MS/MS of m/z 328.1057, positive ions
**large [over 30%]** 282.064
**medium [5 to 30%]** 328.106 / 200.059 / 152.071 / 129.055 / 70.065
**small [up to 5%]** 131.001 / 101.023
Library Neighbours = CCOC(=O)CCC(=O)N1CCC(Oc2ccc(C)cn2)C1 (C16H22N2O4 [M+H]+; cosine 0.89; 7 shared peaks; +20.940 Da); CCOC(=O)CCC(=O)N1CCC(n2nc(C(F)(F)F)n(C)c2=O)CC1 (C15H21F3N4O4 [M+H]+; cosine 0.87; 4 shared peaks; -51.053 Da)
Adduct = [M+H]+
Candidate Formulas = C14H18ClN3O4 (-0.5 ppm), C13H18FN5S2 (-1.0 ppm), C7H17F4N5O3S (-1.2 ppm), C12H14FN5O5 (+1.6 ppm), C10H19FN3O6P (-3.4 ppm); 27 CHNOPSFCl formulas within 5 ppm
Formula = C14H18ClN3O4
Neutral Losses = C2H6O (ethanol) to 282.064
Smiles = O=C(CCC(=O)OCC)N1CCC(Oc2ncc(Cl)cn2)C1
Instrument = Orbitrap ID-X
Collision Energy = NCE 20
